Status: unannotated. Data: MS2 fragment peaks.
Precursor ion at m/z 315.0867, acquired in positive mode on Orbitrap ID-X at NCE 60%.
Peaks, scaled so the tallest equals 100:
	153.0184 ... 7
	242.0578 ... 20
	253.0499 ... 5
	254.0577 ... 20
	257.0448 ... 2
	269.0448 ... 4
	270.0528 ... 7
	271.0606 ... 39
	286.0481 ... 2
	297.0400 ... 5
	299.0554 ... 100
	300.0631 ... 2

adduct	[M+H]+
formula	C17H14O6
smiles	COc1ccc(-c2cc(=O)c3c(O)cc(O)cc3o2)cc1OC
name	4'-METHYLCHRYSOERIOL
